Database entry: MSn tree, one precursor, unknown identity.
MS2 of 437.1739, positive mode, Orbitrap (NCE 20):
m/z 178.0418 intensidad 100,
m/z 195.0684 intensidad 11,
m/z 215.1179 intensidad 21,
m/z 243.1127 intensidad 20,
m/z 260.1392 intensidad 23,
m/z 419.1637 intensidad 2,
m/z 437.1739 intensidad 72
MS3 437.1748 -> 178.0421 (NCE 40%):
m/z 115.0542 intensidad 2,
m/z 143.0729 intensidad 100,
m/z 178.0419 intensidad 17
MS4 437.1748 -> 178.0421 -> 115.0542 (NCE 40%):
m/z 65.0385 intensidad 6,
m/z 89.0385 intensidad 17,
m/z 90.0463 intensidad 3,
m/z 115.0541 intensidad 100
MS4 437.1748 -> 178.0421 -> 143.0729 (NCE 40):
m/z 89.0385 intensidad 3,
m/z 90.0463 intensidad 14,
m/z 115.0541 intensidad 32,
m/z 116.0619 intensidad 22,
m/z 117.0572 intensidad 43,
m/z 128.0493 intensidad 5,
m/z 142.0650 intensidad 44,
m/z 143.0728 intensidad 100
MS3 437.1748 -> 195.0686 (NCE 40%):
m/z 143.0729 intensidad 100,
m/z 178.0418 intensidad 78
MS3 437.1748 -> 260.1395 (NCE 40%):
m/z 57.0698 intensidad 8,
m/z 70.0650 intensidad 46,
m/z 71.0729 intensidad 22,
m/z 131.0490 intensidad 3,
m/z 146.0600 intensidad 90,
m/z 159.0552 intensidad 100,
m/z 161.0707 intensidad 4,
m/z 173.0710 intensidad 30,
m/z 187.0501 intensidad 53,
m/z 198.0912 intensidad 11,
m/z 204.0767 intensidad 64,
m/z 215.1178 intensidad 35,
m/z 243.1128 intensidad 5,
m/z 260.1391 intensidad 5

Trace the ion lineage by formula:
C24H26ClN4O2+ -(C14H17N3O2)-> C10H9ClN+ -(CH2ClN)-> C9H7+
C24H26ClN4O2+ -(C14H17N3O2)-> C10H9ClN+ -(Cl)-> C10H9N+
C24H26ClN4O2+ -(C14H14N2O2)-> C10H12ClN2+
C24H26ClN4O2+ -(C10H8ClN)-> C14H18N3O2+
Ion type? [M+H]+. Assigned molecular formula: C24H25ClN4O2. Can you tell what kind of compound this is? Benzodiazines. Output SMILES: CC(C)Cn1nc(CC(=O)NCCc2c[nH]c3ccc(Cl)cc23)c2ccccc2c1=O.
